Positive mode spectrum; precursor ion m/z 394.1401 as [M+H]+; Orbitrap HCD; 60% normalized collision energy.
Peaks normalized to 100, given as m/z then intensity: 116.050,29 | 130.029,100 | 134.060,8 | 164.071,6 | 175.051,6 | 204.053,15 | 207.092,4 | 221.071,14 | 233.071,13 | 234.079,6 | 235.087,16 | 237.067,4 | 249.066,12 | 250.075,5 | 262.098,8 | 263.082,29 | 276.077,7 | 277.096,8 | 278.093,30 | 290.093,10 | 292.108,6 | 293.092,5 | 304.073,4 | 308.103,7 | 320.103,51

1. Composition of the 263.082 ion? C16H11N2O2+
2. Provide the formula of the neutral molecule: C21H19N3O5
3. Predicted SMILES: CCOC(=O)Cn1nc(-c2ccc3c(c2)N(C)C(=O)CO3)c2ccccc2c1=O
